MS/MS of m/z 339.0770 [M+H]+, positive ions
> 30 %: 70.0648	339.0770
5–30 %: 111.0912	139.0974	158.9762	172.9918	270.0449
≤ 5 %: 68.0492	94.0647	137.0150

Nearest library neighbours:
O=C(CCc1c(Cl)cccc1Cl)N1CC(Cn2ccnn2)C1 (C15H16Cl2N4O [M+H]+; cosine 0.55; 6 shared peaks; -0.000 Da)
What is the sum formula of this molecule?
C15H16Cl2N4O
Annotated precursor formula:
C15H17Cl2N4O+
Characteristic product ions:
70.0648 = pyrrolinium (proline/pyrrolidine immonium)
Annotation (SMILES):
Clc1ccc(CCC(=O)N2CCC(n3ccnn3)C2)cc1Cl
Which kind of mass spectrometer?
Orbitrap ID-X
Collision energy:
NCE 20/30/60 merged
